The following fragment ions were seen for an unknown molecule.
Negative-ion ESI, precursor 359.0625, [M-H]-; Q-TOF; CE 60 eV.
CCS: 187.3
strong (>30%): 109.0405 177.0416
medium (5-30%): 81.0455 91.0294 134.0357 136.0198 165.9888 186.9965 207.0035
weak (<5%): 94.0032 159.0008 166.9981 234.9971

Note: [M-H]- assumed; M = 359.0625 + 1.0073 = 360.0698 Da.
Searched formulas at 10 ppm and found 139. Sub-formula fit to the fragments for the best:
C17H17N2O3PS +0.1 ppm, 99%
C16H13FN4O3S +1.5 ppm, 100%
C12H12N10S2 +2.8 ppm, 99%
The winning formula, C16H13FN4O3S, shows a +1.5 ppm deviation and RDBE 12.
Peak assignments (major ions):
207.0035 C9H4FN2OS-, loss of C7H8N2O2
186.9965 C9H3N2OS-, loss of C7H9FN2O2
134.0357 C6H4N3O-, loss of C10H8FNO2S
109.0405 C5H5N2O-, loss of C11H7FN2O2S
81.0455 C4H5N2-, loss of C12H7FN2O3S
Interpreted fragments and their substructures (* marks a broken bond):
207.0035 *Nc1nc(-c2ccc(O*)c(F)c2)cs1
134.0357 *NC(=O)c1cc(C)nc(*)n1
109.0405 *c1cc(C)nc(O)n1
It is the C16H13FN4O3S compound drawn as COc1ccc(-c2csc(NC(=O)c3cc(C)nc(O)n3)n2)cc1F.
